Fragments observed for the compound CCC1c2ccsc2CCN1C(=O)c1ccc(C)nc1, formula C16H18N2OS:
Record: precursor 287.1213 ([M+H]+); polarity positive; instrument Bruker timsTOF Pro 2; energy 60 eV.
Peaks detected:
big peaks (above 30% of base peak) at m/z 93.058 [C6H7N+] 92.050 [C6H6N+] 94.065 [C6H8N+].
mid-size peaks (5-30%) at m/z 149.071 [C8H9N2O+] 121.076 [C7H9N2+] 122.060 [C7H8NO+] 131.061 [C8H7N2+] 78.034 [C5H4N+].
small peaks (below 5%) at m/z 119.060 [C7H7N2+] 148.063 [C8H8N2O+] 104.050 [C7H6N+] 77.039 [C6H5+].
Collision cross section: 171.7
